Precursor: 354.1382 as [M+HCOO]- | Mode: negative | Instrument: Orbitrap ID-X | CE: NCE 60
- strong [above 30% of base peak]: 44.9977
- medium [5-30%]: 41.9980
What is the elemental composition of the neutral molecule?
C16H23NO3S
Output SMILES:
O=C(NCC1(O)CCOCC1)C1(c2cccs2)CCCC1
